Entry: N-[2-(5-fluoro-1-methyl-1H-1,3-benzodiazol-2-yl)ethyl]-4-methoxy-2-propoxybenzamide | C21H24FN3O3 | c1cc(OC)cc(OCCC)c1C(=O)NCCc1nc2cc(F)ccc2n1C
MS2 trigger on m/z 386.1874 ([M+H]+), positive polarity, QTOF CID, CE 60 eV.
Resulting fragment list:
m/z:95.0497 intensity:17
m/z:108.0211 intensity:5
m/z:110.0406 intensity:2
m/z:121.0657 intensity:3
m/z:123.0448 intensity:5
m/z:124.0534 intensity:2
m/z:137.0607 intensity:9
m/z:149.0518 intensity:2
m/z:151.0398 intensity:100
m/z:177.0830 intensity:19
